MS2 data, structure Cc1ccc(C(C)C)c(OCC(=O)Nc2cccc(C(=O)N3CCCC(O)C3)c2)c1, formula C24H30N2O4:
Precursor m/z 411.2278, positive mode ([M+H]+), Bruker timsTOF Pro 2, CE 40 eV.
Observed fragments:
[161.097,100] C11H13O+
[105.071,33] C8H9+
[268.099,22] C16H14NO3+
[133.102,19] C10H13+
[310.145,16] C19H20NO3+
[146.066,12]
[189.092,11] C12H13O2+
[149.097,8] C10H13O+
[160.040,6] C9H6NO2+
[134.061,6] C8H8NO+
[105.058,5] C7H7N+
[121.065,5] C8H9O+
[148.089,4] C10H12O+
[132.082,4] C9H10N+
[143.086,3] C11H11+
[84.082,3] C5H10N+
[132.045,3] C8H6NO+
[104.050,3] C7H6N+
